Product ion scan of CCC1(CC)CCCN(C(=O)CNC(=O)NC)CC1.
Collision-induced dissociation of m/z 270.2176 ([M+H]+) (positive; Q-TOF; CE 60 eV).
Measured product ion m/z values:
dominant (30-100%)	156.175 [C10H22N+]
intermediate (5-30%)	101.036 [C3H5N2O2+] / 97.102 [C7H13+] / 83.087 [C6H11+] / 69.071 [C5H9+]
minor (0-5%)	154.160 [C10H20N+] / 85.103 [C6H13+] / 70.066 [C4H8N+]
